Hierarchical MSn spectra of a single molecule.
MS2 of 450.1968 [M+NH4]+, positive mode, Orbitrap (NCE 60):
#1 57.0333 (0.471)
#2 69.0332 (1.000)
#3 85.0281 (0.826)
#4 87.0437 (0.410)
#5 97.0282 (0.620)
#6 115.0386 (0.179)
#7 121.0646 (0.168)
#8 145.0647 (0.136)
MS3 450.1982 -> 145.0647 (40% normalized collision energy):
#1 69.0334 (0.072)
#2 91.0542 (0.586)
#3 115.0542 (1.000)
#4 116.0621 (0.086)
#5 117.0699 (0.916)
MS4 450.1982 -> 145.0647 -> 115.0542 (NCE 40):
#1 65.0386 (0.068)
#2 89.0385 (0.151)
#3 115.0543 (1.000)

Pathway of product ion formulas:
C19H32NO11+ -(C9H23NO10)-> C10H9O+ -(CH2O)-> C9H7+
formula	C19H28O11
class	Organooxygen compounds / Carbohydrates and carbohydrate conjugates
np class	Shikimates and Phenylpropanoids / Phenylethanoids (C6-C2) / Phenylethanoids
name	Darendoside A
smiles	OCC1OC(OCCc2ccc(O)cc2)C(OC2OCC(O)(CO)C2O)C(O)C1O
